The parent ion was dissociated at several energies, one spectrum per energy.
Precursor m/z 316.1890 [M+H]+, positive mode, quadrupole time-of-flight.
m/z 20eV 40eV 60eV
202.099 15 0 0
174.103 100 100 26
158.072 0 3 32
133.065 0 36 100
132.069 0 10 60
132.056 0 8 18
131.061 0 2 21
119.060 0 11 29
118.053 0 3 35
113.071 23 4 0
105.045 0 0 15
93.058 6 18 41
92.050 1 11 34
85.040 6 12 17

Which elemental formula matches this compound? C15H21N7O. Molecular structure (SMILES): CCC(Nc1nnnn1-c1ccccc1)C(=O)N1CCC(N)C1.
